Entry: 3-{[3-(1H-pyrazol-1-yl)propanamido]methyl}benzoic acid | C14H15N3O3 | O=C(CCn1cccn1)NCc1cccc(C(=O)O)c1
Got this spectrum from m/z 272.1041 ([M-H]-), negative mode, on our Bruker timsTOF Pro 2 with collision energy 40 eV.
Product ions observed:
(67.031,1.00) [C3H3N2-], (70.030,0.06) [C3H4NO-], (121.040,0.10) [C6H5N2O-], (138.067,0.28) [C6H8N3O-], (160.076,0.06) [C10H10NO-].
